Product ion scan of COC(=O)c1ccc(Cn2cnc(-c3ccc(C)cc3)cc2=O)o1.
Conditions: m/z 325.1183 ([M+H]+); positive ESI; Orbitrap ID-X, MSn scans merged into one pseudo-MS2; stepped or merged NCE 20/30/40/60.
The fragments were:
- pico 50.015 intens. 6
- pico 51.023 intens. 68
- pico 68.026 intens. 15
- pico 79.018 intens. 70
- pico 83.049 intens. 14
- pico 111.044 intens. 65
- pico 139.039 intens. 100
- pico 325.118 intens. 8
